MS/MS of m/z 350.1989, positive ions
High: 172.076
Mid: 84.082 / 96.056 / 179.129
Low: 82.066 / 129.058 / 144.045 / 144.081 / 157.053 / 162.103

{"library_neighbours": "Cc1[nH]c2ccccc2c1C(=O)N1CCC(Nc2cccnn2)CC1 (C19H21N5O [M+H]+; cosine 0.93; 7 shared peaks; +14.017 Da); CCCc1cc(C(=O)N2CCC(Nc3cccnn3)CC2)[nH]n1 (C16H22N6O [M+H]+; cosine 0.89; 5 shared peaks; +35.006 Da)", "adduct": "[M+H]+", "formula": "C20H23N5O", "smiles": "CCc1cccc2c(C(=O)N3CCC(Nc4cccnn4)CC3)c[nH]c12", "instrument": "Bruker timsTOF Pro 2", "collision_energy": "40 eV"}
